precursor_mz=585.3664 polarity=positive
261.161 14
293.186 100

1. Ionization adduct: [2M+H]+
2. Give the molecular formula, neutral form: C16H24N2O3
3. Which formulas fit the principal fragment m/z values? 293.186 C16H25N2O3+; 261.161 C15H21N2O2+
4. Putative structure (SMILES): COC(C)(CNC(=O)c1cc(O)nc(C(C)C)c1)C1CC1
5. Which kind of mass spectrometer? Bruker timsTOF Pro 2
6. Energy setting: 20 eV
7. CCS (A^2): 260.7
